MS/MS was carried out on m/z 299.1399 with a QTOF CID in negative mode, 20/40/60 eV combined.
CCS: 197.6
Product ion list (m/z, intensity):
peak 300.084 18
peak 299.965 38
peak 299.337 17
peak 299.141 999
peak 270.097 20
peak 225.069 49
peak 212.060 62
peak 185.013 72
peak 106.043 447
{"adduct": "[M-H]-", "formula": "C17H20N2O3", "fragments": "225.069 C13H9N2O2-; 212.060 C12H8N2O2-; 106.043 C7H6O-", "groups": "amide; benzene ring; pyridine", "smiles": "CCOc1cc(C(=O)Nc2ccc(=O)n(CC)c2)ccc1C"}
